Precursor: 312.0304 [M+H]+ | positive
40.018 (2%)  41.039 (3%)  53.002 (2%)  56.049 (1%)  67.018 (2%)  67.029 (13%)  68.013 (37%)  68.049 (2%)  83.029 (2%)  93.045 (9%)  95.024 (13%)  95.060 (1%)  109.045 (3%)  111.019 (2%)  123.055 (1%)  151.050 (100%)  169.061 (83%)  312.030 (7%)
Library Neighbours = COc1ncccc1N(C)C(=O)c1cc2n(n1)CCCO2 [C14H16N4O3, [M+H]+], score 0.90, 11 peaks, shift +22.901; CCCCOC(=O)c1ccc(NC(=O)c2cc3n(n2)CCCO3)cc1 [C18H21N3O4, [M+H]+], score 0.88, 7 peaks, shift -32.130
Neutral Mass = 311.0228
Candidate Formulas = C8H8ClF2N5O4 (-0.5 ppm), C13H11Cl2N3O2 (+0.9 ppm), C10H7FN5O4P (+3.7 ppm); 36 CHNOPSFCl formulas within 5 ppm
Formula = C13H11Cl2N3O2
Fragments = 151.050 C7H7N2O2+, 95.024 C4H3N2O+, 67.029 C3H3N2+
Smiles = O=C(Nc1ccc(Cl)cc1Cl)c1cc2n(n1)CCCO2
Instrument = Orbitrap ID-X, MSn scans merged into one pseudo-MS2
Collision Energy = NCE 15/20/40/60 merged
